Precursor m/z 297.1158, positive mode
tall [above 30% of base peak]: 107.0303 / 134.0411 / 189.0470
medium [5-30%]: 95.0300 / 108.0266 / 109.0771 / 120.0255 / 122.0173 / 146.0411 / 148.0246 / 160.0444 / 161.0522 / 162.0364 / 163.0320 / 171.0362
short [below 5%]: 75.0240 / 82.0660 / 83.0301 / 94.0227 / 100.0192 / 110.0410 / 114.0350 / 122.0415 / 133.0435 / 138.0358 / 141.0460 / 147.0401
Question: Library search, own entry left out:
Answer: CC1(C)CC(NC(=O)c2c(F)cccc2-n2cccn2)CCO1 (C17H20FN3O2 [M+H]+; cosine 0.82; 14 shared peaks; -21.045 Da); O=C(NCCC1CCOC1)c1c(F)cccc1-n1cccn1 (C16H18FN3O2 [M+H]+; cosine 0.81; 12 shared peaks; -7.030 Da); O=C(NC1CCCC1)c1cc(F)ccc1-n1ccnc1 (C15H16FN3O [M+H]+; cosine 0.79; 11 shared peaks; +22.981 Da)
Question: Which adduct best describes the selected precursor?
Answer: [M+H]+
Question: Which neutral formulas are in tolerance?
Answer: C18H17ClN2 (+1.7 ppm), C12H21FO5S (-2.9 ppm), C10H21ClN4O2S (+3.9 ppm), C16H13FN4O (+4.0 ppm); 35 CHNOPSFCl formulas within 10 ppm
Question: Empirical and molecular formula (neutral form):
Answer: C16H13FN4O
Question: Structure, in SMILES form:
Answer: Cc1ncccc1NC(=O)c1cc(F)ccc1-n1cccn1
Question: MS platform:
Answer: Bruker timsTOF Pro 2
Question: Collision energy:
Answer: 60 eV
Question: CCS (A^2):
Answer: 166.9
